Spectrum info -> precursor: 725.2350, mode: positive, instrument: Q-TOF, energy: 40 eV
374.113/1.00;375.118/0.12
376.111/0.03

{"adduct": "[2M+Na]+", "neutral_mass": "351.1237", "formula": "C18H22ClNO4"}
